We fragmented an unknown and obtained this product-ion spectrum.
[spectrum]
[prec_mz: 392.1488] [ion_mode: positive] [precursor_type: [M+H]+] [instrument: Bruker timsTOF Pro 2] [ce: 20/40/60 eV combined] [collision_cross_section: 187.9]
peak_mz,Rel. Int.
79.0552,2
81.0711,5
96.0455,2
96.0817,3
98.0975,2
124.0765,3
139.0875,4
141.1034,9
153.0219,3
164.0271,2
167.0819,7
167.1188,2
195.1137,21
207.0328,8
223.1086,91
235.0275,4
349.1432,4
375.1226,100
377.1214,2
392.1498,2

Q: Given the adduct [M+H]+, what is the neutral mass? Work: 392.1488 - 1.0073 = 391.1415 Da.
Of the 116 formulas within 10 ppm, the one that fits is C18H22ClN5O3 (+1.0 ppm, RDBE 10).
Annotated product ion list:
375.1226 C18H20ClN4O3+, loss of ammonia (H3N)
349.1432 C17H22ClN4O2+, loss of isocyanic acid (CHNO)
235.0275 C11H8ClN2O2+, loss of C7H15N3O
207.0328 C10H8ClN2O+, loss of C8H15N3O2
195.1137 C10H15N2O2+, loss of C8H8ClN3O
167.0819 C8H11N2O2+, loss of C10H12ClN3O
141.1034 C7H13N2O+, loss of C11H10ClN3O2
139.0875 C7H11N2O+, loss of C11H12ClN3O2
81.0711 C6H9+, loss of C12H14ClN5O3
Q: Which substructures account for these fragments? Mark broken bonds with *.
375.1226 *C(=O)NCC1CCCN(C(=O)CCc2nc(-c3ccc(Cl)cc3)no2)C1
349.1432 *NCC1CCCN(C(=O)CCc2nc(-c3ccc(Cl)cc3)no2)C1
235.0275 *C(=O)CCc1nc(-c2ccc(Cl)cc2)no1
207.0328 *CCc1nc(-c2ccc(Cl)cc2)no1
Conclusion: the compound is NC(=O)NCC1CCCN(C(=O)CCc2nc(-c3ccc(Cl)cc3)no2)C1, formula C18H22ClN5O3.
Closely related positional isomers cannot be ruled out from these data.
